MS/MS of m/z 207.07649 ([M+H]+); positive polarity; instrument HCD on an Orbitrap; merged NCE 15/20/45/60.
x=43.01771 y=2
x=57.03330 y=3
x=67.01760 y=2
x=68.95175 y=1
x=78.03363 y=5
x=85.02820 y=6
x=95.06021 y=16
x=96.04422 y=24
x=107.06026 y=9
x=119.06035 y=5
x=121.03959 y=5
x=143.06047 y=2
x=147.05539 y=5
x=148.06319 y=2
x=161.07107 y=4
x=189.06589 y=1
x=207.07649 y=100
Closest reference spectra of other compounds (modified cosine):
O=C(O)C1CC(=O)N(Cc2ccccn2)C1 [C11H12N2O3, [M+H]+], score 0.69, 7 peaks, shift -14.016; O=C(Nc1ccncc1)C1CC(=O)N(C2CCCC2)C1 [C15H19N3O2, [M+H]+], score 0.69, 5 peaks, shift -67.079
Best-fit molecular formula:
C10H10N2O3
Peak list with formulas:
147.05539 C8H7N2O+, 121.03959 C6H5N2O+, 119.06035 C7H7N2+, 107.06026 C6H7N2+, 96.04422 C5H6NO+, 95.06021 C5H7N2+, 85.02820 C4H5O2+, 78.03363 C5H4N+
SMILES:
CC1(C(=O)O)CC(=O)N=C2C=CC=CN21
